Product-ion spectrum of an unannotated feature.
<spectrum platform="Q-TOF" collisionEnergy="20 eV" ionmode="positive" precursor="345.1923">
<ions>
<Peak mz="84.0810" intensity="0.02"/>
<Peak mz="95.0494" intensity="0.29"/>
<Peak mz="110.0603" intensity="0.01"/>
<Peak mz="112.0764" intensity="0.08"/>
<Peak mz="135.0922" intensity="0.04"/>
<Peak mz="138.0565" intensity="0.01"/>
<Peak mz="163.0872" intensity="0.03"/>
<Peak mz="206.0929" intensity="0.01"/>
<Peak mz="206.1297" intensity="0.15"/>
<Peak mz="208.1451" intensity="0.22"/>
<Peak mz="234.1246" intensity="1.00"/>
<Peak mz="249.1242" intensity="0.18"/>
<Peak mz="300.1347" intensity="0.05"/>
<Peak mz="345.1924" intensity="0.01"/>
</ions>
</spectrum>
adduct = [M+H]+
formula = C18H24N4O3
smiles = CCN1C(=O)CC(C(=O)NCc2occc2C)C1c1cnn(C)c1C
